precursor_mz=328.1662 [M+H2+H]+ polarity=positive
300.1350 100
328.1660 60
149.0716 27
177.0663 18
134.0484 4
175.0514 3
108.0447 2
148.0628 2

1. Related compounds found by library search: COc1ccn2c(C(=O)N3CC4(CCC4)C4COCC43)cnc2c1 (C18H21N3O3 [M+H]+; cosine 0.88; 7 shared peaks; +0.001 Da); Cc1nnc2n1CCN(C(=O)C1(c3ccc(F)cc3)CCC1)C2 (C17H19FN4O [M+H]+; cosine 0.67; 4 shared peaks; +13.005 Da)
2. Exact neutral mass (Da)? 325.1426
3. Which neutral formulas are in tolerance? C18H19N3O3 (+1.9 ppm), C13H20ClN7O (+4.6 ppm), C9H24N7O2PS (-5.3 ppm), C8H20ClF4N7 (+8.6 ppm), C15H20F5NO (-9.9 ppm); 38 CHNOPSFCl formulas within 10 ppm
4. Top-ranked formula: C18H19N3O3
5. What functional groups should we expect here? amide, benzene ring, pyridine, pyrrolidine
6. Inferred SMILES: NC(=O)CC1CCN(C(=O)c2ncccc2Oc2ccccc2)C1
7. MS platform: Bruker timsTOF Pro 2
8. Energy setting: 40 eV
9. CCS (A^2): 180.1
